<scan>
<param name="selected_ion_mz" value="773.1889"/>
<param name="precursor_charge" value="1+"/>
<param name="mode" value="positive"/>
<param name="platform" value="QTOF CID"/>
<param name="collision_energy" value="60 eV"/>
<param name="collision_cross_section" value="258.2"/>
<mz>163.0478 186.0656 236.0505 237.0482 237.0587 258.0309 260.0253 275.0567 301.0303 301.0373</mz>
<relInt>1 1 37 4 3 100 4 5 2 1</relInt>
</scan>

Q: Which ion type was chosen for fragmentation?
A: [2M+Na]+
Q: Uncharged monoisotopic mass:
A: 375.1001
Q: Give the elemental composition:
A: C16H17N5O4S
Q: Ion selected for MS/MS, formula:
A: C32H34N10NaO8S2+
Q: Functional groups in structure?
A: amide, imide, urea, thioether, furan
Q: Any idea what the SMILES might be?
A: Cc1occc1-c1nnc(SCC(=O)NC(=O)NCc2ccco2)n1C
